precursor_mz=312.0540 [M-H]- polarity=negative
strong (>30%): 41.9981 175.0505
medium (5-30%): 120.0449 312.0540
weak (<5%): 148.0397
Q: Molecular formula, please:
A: C16H12ClN3O2
Q: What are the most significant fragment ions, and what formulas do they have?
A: 120.0449 C7H6NO-; 41.9981 CNO-
Q: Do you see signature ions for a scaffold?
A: 41.9981 = cyanate
Q: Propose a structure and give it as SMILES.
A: O=C(NCc1nc(-c2ccc(Cl)cc2)no1)c1ccccc1
Q: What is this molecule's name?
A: N-{[3-(4-chlorophenyl)-1,2,4-oxadiazol-5-yl]methyl}benzamide
Q: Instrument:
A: Orbitrap ID-X
Q: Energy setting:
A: NCE 15
